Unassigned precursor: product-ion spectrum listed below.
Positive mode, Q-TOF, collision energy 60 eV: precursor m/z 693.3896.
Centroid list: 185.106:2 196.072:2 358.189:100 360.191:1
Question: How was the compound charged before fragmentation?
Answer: [2M+Na]+
Question: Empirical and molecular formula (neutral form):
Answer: C21H25N3O
Question: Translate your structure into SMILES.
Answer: c1ccccc1C1(CNC(=O)N2CCN(c3ccccc3)CC2)CC1
